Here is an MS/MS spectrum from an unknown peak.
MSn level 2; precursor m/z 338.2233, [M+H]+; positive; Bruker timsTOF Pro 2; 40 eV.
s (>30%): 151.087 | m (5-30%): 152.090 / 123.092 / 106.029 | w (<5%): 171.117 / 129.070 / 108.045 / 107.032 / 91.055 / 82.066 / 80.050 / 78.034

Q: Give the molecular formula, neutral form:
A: C21H27N3O
Q: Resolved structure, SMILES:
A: CN(C)C(=O)c1ccc(CN2CC3CCCCC32c2ccccc2)[nH]1
